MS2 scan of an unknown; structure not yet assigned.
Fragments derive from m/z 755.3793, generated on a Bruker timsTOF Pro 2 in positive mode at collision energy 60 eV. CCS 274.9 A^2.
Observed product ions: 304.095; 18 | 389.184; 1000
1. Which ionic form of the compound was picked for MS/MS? [2M+Na]+
2. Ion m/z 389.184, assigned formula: C22H26N2NaO3+
3. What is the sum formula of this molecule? C22H26N2O3
4. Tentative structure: COc1ccc(CCC(=O)Nc2ccccc2C(=O)N2CCCCC2)cc1
